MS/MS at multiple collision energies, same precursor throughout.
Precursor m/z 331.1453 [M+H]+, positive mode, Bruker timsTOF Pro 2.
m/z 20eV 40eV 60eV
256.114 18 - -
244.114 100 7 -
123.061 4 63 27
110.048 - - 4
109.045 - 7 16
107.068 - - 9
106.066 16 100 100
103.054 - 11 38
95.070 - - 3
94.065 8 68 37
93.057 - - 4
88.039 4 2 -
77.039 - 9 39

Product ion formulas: 256.114 C16H15FNO+, 244.114 C15H15FNO+, 123.061 C8H8F+, 109.045 C7H6F+, 103.054 C8H7+, 94.065 C6H8N+, 77.039 C6H5+. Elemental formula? C18H19FN2O3. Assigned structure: c1ccc(F)cc1CCC(=O)Nc1ccc(CNC(=O)OC)cc1.
